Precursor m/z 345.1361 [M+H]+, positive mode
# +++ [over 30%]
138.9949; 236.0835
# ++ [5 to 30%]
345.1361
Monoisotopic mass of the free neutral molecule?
344.1292
Candidate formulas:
C19H21ClN2O2 (-1.0 ppm), C9H18F6N4O3 (+1.5 ppm), C13H22F2O8 (+1.6 ppm), C12H26ClFN4S2 (+4.9 ppm); 35 CHNOPSFCl formulas within 5 ppm
Which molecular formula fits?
C19H21ClN2O2
Identify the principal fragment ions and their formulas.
236.0835 C13H15ClNO+; 138.9949 C7H4ClO+
In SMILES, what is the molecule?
Cc1cc(OCC2CCCN(C(=O)c3ccc(Cl)cc3)C2)ccn1
Which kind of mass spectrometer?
Orbitrap ID-X
Which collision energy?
merged NCE 15/20/60
